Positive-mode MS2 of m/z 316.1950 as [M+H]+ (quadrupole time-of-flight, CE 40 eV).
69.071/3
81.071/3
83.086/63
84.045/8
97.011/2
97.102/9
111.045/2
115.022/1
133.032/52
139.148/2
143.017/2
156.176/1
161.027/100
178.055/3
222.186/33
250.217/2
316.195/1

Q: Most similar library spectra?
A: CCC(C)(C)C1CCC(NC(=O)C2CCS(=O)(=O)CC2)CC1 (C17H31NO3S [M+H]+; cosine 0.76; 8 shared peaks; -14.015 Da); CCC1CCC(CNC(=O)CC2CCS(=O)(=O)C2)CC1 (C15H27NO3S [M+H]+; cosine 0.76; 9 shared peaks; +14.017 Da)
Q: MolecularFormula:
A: C16H29NO3S
Q: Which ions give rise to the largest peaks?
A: 161.027 C6H9O3S+; 133.032 C5H9O2S+; 83.086 C6H11+
Q: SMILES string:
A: CC1(C)CC(NC(=O)CC2CCS(=O)(=O)C2)CC(C)(C)C1
